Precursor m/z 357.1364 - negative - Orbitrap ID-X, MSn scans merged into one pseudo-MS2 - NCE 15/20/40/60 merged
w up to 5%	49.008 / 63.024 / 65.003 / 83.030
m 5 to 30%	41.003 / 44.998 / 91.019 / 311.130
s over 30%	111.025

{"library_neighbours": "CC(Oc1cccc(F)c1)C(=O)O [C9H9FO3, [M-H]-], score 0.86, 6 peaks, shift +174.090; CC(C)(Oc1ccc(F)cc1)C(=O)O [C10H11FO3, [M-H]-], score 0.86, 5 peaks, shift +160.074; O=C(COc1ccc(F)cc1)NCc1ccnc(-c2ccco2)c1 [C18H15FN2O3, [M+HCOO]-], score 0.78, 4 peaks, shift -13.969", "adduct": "[M+HCOO]-", "neutral_mass": "312.1386", "formula": "C17H17FN4O", "precursor_ion": "C18H18FN4O3-", "smiles": "Fc1ccc(OCCNc2nccn3nc(C4CC4)cc23)cc1"}
